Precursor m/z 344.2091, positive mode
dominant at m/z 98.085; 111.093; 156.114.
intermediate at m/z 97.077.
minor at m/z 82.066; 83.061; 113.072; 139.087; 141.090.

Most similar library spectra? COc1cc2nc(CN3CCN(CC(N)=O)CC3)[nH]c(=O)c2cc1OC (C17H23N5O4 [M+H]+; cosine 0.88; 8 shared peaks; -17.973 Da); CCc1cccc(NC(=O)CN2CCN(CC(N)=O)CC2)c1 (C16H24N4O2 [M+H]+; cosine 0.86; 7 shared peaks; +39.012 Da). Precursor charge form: [M+H]+. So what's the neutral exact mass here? 343.2008. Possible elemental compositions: C10H27ClFN9O (+2.1 ppm), C18H25N5O2 (+2.9 ppm), C15H29ClF3N3 (+4.7 ppm); 27 CHNOPSFCl formulas within 10 ppm. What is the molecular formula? C18H25N5O2. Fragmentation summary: 156.114 C7H14N3O+, 111.093 C6H11N2+, 98.085 C5H10N2+. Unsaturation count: 9. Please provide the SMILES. c1(C(C)C)ccc(-c2noc(CN3CCN(CC(N)=O)CC3)n2)cc1. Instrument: Bruker timsTOF Pro 2. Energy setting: 40 eV. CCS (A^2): 195.3.
